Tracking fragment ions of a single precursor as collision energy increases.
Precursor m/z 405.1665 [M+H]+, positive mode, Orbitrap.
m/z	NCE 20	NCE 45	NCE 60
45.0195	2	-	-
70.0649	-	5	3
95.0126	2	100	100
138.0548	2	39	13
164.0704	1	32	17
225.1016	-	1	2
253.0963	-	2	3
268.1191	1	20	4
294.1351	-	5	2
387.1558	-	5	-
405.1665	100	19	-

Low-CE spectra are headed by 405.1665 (C21H21N6O3+); high-CE spectra are headed by 95.0126 (C5H3O2+).
1. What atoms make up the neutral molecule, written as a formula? C21H20N6O3
2. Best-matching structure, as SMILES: COc1ccc(-n2ncc3c(N4CCN(C(=O)c5ccco5)CC4)ncnc32)cc1
